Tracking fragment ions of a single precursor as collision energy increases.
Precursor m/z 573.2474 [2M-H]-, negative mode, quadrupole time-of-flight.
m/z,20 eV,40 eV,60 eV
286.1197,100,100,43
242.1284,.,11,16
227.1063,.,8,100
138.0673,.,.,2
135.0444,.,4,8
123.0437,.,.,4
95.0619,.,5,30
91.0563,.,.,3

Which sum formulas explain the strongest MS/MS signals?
286.1197 C15H16N3O3-, 242.1284 C14H16N3O-, 95.0619 C5H7N2-
Which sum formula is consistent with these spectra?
C15H17N3O3
Give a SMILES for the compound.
OC(=O)c1ccc(CCNC(=O)c2cc(C)nn2C)cc1
Identity:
4-{2-[(1,3-dimethyl-1H-pyrazol-5-yl)formamido]ethyl}benzoic acid
